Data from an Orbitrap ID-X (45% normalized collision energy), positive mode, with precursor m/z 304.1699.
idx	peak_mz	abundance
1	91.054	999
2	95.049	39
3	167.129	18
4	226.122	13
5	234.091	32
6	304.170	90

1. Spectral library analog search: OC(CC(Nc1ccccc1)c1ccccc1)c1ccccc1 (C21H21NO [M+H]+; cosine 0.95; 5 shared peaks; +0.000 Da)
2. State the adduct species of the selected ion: [M+H]+
3. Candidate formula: C21H21NO
4. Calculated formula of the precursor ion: C21H22NO+
5. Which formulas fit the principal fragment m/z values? 234.091 C16H12NO+, 95.049 C6H7O+, 91.054 C7H7+
6. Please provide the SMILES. CC1(C)CCC(=O)c2c1n(Cc1ccccc1)c1ccccc21
